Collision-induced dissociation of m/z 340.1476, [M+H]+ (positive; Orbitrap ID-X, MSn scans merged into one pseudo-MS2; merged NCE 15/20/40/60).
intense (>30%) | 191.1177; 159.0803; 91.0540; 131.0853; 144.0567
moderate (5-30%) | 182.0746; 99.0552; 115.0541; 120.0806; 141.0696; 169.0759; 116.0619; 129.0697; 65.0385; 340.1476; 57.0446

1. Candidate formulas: C11H22F5N3OS (-0.2 ppm), C19H21N3OS (-0.6 ppm), C13H20F3N3O4 (-0.8 ppm), C17H23FNO3P (+1.1 ppm), C14H16F3N7 (-4.7 ppm); 24 CHNOPSFCl formulas within 5 ppm
2. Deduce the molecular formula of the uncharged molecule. C19H21N3OS
3. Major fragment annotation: 191.1177 C11H15N2O+, 182.0746 C8H12N3S+, 159.0803 C11H11O+, 144.0567 C10H8O+, 131.0853 C10H11+, 115.0541 C9H7+, 99.0552 C4H7N2O+, 91.0540 C7H7+
4. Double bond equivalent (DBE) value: 11
5. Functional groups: amide; benzene ring
6. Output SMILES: c1ccccc1CNC(=S)NNC(=O)C1CC1c1ccc(C)cc1
